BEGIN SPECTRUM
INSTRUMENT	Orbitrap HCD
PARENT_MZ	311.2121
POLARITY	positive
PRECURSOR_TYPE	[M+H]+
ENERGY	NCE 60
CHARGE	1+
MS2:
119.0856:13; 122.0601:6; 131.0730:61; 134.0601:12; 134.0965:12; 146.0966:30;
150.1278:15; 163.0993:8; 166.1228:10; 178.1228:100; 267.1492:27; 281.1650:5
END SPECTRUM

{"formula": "C20H26N2O", "rdbe": "9", "smiles": "CCN(CC)c1ccc(C=Nc2c(C)cc(C)cc2C)c(O)c1"}
